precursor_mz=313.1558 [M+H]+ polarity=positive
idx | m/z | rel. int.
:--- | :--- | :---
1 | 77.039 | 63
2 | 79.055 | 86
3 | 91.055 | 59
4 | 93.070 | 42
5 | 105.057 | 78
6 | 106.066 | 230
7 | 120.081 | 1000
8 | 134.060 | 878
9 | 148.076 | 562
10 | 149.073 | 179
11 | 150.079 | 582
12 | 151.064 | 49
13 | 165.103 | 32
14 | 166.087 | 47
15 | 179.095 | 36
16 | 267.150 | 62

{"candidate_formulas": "C18H20N2O3 (+3.6 ppm), C16H17FN6 (-4.3 ppm), C10H25ClN6OS (-4.4 ppm), C13H26F2N2S2 (-6.5 ppm), C13H29ClN2S2 (+7.9 ppm); 36 CHNOPSFCl formulas within 10 ppm", "formula": "C18H20N2O3", "precursor_ion": "C18H21N2O3+", "smiles": "CN(C)c1cccc(C(=O)NC(Cc2ccccc2)C(=O)O)c1", "instrument": "Bruker timsTOF Pro 2", "collision_energy": "40 eV", "ccs": "183.8"}
